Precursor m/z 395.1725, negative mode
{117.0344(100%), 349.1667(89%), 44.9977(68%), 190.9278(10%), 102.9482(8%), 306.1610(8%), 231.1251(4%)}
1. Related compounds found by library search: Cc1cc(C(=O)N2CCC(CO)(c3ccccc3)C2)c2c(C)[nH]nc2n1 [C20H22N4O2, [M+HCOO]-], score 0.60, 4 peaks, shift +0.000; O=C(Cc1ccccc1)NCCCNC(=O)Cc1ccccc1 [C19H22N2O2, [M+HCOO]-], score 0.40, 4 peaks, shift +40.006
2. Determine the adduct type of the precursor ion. [M+HCOO]-
3. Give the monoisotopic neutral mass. 350.1743
4. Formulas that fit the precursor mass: C20H22N4O2 (+0.1 ppm), C11H24FN8O2P (-0.3 ppm), C12H23F5N4O2 (+0.5 ppm), C12H24ClFN8O (-0.8 ppm), C15H22F4N4O (+3.8 ppm); 23 CHNOPSFCl formulas within 5 ppm
5. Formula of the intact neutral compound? C20H22N4O2
6. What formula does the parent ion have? C21H23N4O4-
7. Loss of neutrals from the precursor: CH2O2 (formic acid from the adduct) to 349.1667
8. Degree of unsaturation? 12
9. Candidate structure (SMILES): Cc1cc(N2CCC(NC(=O)c3cc4ccccc4o3)CC2)nc(C)n1
10. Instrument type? Orbitrap ID-X, MSn scans merged into one pseudo-MS2
11. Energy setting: NCE 15/20/40/60 merged
